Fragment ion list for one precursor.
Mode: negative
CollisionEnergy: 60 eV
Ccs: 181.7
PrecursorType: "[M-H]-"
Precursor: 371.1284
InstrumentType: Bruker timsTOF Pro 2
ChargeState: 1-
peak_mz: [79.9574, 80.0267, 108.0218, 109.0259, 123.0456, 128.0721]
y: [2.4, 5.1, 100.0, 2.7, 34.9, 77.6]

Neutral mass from [M-H]-: 371.1284 + 1.0073 = 372.1357 Da.
Accurate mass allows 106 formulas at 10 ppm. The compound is C16H24N2O6S (+0.5 ppm, 6 rings plus double bonds).
Fragment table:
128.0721 C6H10NO2-, loss of C10H13NO4S
123.0456 C7H7O2-, loss of C9H16N2O4S
108.0218 C6H4O2-, loss of C10H19N2O4S
80.0267 C5H4O-, loss of C11H19N2O5S
For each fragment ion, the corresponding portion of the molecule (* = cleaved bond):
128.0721 *N1CCC(C(=O)O)CC1
123.0456 *Oc1cccc(OC)c1
108.0218 *Oc1cccc(O*)c1
Hence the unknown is COc1cccc(OC(C)CNS(=O)(=O)N2CCC(C(=O)O)CC2)c1, corresponding to C16H24N2O6S.
